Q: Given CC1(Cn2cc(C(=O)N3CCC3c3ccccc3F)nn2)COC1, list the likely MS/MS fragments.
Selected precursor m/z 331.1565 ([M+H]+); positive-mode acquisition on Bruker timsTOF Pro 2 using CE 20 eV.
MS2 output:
n;mz;Abund;annotation
1;135.061;100;C9H8F+
2;209.104;68;C9H13N4O2+
3;180.078;13;C8H10N3O2+
4;331.157;9;C17H20FN4O2+
5;125.046;2;
